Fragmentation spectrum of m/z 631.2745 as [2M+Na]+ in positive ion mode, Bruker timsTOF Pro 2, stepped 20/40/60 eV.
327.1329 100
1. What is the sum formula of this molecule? C16H20N2O4
2. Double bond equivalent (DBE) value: 8
